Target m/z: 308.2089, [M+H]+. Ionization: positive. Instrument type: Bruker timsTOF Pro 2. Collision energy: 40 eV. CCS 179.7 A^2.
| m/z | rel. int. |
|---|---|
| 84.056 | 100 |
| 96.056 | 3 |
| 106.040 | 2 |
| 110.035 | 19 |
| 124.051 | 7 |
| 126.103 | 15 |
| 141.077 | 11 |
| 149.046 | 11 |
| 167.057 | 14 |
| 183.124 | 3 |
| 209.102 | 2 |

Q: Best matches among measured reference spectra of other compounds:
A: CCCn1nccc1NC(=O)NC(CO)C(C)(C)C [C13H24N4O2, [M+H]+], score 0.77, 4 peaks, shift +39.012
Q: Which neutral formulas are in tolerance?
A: C12H26FN5O3 (-1.1 ppm), C15H25N5O2 (+2.6 ppm), C13H30N3O3P (-2.8 ppm), C15H33NOS2 (+4.1 ppm), C10H23F2N9 (-9.2 ppm); 9 CHNOPSFCl formulas within 10 ppm
Q: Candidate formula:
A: C15H25N5O2
Q: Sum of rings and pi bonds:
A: 6
Q: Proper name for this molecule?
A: 2-[(cyclohexylcarbamoyl)amino]-N-[1-(propan-2-yl)-1H-pyrazol-5-yl]acetamide
Q: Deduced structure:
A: CC(C)n1nccc1NC(=O)CNC(=O)NC1CCCCC1
